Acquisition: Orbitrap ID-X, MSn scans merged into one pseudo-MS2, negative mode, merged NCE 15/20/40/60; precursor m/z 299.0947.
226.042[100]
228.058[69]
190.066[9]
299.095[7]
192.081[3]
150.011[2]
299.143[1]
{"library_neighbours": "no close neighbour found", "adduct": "[M-H]-", "formula": "C17H17ClN2O", "fragments": "228.058 C14H11ClN-; 226.042 C14H9ClN-; 190.066 C14H8N-", "rdbe": "10", "class": "Benzoxazines", "groups": "aniline nitrogen; benzene ring; aryl chloride", "smiles": "O1C(=NCC)Nc2ccc(Cl)cc2C1(C)c1ccccc1"}
